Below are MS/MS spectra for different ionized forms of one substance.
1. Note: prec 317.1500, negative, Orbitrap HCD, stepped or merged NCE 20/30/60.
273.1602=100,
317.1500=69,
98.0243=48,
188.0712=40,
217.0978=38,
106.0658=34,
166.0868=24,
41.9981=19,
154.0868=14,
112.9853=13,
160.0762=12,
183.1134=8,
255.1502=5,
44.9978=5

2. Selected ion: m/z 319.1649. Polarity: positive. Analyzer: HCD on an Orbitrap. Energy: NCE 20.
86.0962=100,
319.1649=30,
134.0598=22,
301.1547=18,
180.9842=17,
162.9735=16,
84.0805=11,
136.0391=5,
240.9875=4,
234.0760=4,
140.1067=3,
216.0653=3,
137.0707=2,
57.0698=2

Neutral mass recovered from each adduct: 318.1573 from 317.1500 as [M-H]-, 318.1576 from 319.1649 as [M+H]+.
1. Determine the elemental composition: C17H22N2O4
2. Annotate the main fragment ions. from the [M+H]+ precursor, 301.1547 C17H21N2O3+, 136.0391 C7H6NO2+, 134.0598 C8H8NO+, 86.0962 C5H12N+, 84.0805 C5H10N+
3. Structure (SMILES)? Cc1ccc(NC(=O)C2CC(=O)N(CC(C)C)C2)cc1C(=O)O
